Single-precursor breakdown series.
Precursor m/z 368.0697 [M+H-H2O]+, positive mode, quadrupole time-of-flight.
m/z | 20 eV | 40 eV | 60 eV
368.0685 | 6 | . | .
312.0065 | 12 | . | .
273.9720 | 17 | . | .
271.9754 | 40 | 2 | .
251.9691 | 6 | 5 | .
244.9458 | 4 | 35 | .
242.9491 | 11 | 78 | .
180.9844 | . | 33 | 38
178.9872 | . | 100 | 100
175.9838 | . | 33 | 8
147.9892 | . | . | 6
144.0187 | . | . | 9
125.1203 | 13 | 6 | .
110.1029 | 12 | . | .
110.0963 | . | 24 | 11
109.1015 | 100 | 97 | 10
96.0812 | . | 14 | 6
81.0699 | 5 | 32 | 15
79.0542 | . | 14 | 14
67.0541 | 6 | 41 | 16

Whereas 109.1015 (C8H13+) is the most intense fragment under gentle conditions, 178.9872 (C7H3ClF3+) prevails under harsh ones.
Question: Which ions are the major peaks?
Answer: 312.0065 C11H10ClF3NO2S+, 271.9754 C8H6ClF3NO2S+, 242.9491 C7H3ClF3O2S+, 178.9872 C7H3ClF3+, 125.1203 C8H15N+, 110.0963 C7H12N+, 109.1015 C8H13+, 96.0812 C6H10N+
Question: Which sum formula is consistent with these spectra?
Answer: C15H19ClF3NO3S
Question: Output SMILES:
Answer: CC(C)C(O)C1(CNS(=O)(=O)c2ccc(Cl)cc2C(F)(F)F)CC1
